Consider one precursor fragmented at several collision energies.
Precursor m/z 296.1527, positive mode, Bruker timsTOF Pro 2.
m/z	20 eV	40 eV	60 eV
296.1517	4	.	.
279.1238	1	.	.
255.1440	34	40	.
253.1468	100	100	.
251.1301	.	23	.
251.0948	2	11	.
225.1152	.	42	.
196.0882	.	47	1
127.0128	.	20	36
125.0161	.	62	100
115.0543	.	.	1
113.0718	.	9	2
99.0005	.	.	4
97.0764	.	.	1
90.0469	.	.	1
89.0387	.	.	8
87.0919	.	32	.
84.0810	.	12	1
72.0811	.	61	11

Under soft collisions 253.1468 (C14H22ClN2+) leads; under hard collisions 125.0161 (C7H6Cl+) leads.
Adduct: [M+H]+
Fragments: 253.1468 C14H22ClN2+; 251.1301 C14H20ClN2+; 251.0948 C13H16ClN2O+; 225.1152 C12H18ClN2+; 196.0882 C11H15ClN+; 125.0161 C7H6Cl+; 87.0919 C4H11N2+; 84.0810 C5H10N+
Formula: C15H22ClN3O
Smiles: NC(=O)N1CCCN(CCCc2ccc(Cl)cc2)CC1
